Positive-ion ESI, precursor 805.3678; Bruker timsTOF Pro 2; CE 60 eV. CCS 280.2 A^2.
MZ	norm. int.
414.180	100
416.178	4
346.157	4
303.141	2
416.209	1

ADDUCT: [2M+Na]+
FORMULA: C23H25N3O3
PRECURSOR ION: C46H50N6NaO6+
FRAGMENTS: 414.180 C23H25N3NaO3+
